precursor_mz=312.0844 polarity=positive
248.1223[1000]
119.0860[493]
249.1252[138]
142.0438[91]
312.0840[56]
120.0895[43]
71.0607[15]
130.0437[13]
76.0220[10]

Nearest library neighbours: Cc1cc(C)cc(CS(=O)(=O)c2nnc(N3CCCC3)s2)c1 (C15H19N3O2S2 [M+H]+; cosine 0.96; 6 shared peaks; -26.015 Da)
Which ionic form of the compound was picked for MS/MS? [M+H]+
Formula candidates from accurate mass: C13H17N3O2S2 (+2.9 ppm), C12H22ClNO2S2 (-3.0 ppm), C14H18NO3PS (+8.4 ppm); 59 CHNOPSFCl formulas within 10 ppm
Molecular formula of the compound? C13H17N3O2S2
Name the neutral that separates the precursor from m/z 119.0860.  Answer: C4H7N3O2S2
DBE: 7
Groups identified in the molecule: sulfone, benzene ring
Tentative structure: Cc1ccc(C)c(CS(=O)(=O)c2nnc(N(C)C)s2)c1
Instrument: Bruker timsTOF Pro 2
Collision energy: 20 eV
Collision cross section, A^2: 166.9
